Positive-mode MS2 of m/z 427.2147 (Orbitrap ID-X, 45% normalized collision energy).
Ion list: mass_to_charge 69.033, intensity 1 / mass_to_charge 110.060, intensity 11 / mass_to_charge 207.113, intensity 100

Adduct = [M+H]+
Neutral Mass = 426.2067
Formula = C23H27FN4O3
Class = Pyridopyrimidines
Smiles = Cc1nc2n(c(=O)c1CCN1CCC(c3noc4cc(F)ccc34)CC1)CCCC2O
Name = Paliperidone
